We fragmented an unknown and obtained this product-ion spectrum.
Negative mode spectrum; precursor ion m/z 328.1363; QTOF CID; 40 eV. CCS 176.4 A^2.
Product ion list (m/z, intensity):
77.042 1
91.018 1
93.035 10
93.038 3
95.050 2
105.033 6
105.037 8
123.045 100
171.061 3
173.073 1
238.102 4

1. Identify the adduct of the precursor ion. [M-H]-
2. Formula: C19H20FNO3
3. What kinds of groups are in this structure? amide; alcohol; benzene ring; aryl fluoride
4. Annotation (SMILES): CC(Oc1cccc(CO)c1)C(=O)NC1(c2ccc(F)cc2)CC1
